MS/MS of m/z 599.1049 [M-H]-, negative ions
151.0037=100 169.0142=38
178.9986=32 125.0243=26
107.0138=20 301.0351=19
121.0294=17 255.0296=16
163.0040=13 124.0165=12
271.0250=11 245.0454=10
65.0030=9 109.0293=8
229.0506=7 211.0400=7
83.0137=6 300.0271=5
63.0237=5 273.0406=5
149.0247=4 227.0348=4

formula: C28H24O15
fragments: 178.9986 C8H3O5-; 169.0142 C7H5O5-; 151.0037 C7H3O4-; 125.0243 C6H5O3-; 107.0138 C6H3O2-
class: Flavonoids / Flavonoid glycosides
groups: ester, phenol, alcohol, benzene ring
smiles: CC1OC(Oc2c(-c3ccc(O)c(O)c3)oc3cc(O)cc(O)c3c2=O)C(O)C(OC(=O)c2cc(O)c(O)c(O)c2)C1O
name: 3''-Galloylquercitrin
instrument: Orbitrap ID-X
collision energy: NCE 60%
